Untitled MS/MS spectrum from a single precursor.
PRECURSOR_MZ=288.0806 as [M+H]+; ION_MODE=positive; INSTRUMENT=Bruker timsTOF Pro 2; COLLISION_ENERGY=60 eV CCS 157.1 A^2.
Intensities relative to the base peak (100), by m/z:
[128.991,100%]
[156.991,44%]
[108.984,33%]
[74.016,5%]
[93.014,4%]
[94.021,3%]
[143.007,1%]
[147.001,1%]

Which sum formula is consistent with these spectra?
C13H15ClFNO3
Any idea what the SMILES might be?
COC1CC(CO)N(C(=O)c2cccc(F)c2Cl)C1
